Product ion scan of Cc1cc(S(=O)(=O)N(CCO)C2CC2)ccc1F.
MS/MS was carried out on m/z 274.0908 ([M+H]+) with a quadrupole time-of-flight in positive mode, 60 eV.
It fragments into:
Large (30-100%): 83.0294; 109.0450 | Medium (5-30%): 68.0496; 70.0652; 82.0647; 89.0392
CCS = 155.0
